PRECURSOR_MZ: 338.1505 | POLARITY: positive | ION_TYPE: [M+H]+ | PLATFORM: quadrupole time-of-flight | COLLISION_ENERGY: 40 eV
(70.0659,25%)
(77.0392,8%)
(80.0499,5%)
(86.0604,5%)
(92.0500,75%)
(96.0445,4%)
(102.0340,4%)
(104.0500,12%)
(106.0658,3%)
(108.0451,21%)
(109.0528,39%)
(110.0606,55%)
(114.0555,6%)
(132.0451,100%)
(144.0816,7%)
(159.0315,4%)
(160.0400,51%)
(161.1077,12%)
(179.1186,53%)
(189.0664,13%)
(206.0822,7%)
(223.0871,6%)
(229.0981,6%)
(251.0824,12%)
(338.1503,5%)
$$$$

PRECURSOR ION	C19H20N3O3+
FORMULA	C19H19N3O3
SMILES	O=C(Cc1noc2ccccc12)N1CCC(OCc2ccncc2)C1
